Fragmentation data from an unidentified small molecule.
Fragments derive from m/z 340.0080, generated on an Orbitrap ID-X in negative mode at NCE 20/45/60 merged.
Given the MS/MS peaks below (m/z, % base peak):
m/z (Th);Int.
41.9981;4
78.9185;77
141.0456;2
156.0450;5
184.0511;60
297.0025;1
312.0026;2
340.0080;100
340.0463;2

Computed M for [M-H]-: 340.0080 + 1.0073 = 341.0153
Allowing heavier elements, C16H12BrN3O fits at -3.2 ppm (RDBE 12).
My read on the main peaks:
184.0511 C10H6N3O-, loss of C6H5Br
78.9185 Br-, loss of C16H11N3O; bromide
41.9981 CNO-, loss of C15H11BrN2; cyanate
It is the C16H12BrN3O compound drawn as O=C(Nc1ccc(-c2ccn[nH]2)cc1)c1ccc(Br)cc1.
